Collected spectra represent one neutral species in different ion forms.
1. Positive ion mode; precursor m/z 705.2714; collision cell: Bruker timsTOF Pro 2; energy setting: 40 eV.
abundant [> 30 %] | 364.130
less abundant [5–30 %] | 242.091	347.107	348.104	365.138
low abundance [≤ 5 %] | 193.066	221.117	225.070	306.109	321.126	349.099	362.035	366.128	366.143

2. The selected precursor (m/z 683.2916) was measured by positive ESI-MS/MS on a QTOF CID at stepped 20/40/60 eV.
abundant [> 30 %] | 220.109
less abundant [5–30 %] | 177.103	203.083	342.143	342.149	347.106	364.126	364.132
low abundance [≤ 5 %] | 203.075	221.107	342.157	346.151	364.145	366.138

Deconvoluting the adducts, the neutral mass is 341.1411 from 705.2714 as [2M+Na]+; 341.1422 from 683.2916 as [2M+H]+.
- Proposed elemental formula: C15H23N3O4S
- What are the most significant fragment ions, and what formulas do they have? from the [2M+H]+ precursor, 220.109 C11H14N3O2+; 203.083 C11H11N2O2+; 177.103 C10H13N2O+
- Molecular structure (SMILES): CC(Nc1ccc(CS(=O)(=O)C(C)(C)C)cc1)C(=O)NC(N)=O
